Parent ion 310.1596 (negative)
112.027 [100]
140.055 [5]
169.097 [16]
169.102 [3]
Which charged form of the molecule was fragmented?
[M-H]-
Which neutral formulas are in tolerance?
C15H25N3O2S (+0.4 ppm), C15H22F5N (-1.2 ppm), C20H22FNO (-5.4 ppm); 24 CHNOPSFCl formulas within 10 ppm
Molecular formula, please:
C15H25N3O2S
How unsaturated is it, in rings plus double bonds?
5
Predicted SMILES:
CNC(=O)C(CC(C)C)NC(=O)c1cnc(C(C)(C)C)s1
Instrument:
Bruker timsTOF Pro 2
Energy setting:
40 eV
Collision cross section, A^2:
194.2
